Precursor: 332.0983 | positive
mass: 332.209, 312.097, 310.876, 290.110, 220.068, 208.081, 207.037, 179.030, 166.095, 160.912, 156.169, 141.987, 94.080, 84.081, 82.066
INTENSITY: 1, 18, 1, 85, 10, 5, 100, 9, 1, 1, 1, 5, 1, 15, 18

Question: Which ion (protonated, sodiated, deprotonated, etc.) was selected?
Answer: [M+Na]+
Question: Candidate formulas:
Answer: C15H14F3N3O (+0.6 ppm), C10H20FN5OS2 (-0.8 ppm), C8H19F3N3O4P (+8.3 ppm), C7H15F4N5O4 (+9.9 ppm); 41 CHNOPSFCl formulas within 10 ppm
Question: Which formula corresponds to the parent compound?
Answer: C15H14F3N3O
Question: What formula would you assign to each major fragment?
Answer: 290.110 C15H14F2N3O+; 207.037 C10H5F2N2O+; 82.066 C5H8N+
Question: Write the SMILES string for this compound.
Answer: O=C(c1c[nH]nc1-c1c(F)cccc1F)N1CCCC1CF
Question: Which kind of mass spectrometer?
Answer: Bruker timsTOF Pro 2
Question: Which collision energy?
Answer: 40 eV
Question: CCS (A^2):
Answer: 238.0
